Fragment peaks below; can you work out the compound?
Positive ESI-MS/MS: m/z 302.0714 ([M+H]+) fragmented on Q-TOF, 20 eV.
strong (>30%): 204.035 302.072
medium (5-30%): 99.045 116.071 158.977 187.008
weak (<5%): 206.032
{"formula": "C14H17Cl2NO2", "smiles": "Clc1cccc(Cl)c1CC(C)NC(=O)C1CCOC1"}
